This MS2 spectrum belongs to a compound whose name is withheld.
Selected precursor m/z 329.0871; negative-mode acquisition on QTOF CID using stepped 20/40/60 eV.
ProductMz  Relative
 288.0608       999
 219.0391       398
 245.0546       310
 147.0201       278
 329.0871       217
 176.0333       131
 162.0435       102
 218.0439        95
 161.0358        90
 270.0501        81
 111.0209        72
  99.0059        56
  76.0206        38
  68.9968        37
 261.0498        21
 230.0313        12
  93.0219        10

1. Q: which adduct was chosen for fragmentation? [M-H]-
2. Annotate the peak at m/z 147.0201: C7H3N2O2-
3. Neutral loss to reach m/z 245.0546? C3H4N2O
4. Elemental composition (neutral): C13H13F3N4O3
5. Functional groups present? amide, pyridine, trifluoromethyl
6. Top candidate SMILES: Cc1noc(C(C)NC(=O)c2ccc(OCC(F)(F)F)nc2)n1
